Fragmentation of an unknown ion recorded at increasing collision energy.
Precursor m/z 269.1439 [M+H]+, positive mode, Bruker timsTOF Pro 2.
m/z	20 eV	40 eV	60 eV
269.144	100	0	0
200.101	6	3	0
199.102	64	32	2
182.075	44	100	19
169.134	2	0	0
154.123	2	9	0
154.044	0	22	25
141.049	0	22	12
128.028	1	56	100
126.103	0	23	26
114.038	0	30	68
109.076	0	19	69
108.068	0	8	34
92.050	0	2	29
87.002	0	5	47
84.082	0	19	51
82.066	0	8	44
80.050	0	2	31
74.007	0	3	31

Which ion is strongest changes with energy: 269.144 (C12H21N4OS+) at the low end, 128.028 (C4H6N3S+) at the high end.
FRAGMENTS: 199.102 C8H15N4S+; 182.075 C8H12N3S+; 154.044 C6H8N3S+; 141.049 C6H9N2S+; 128.028 C4H6N3S+; 109.076 C6H9N2+; 108.068 C6H8N2+; 92.050 C6H6N+
FORMULA: C12H20N4OS
SMILES: n1sc(N2CCCC(NC(=O)CCC)C2)nc1C
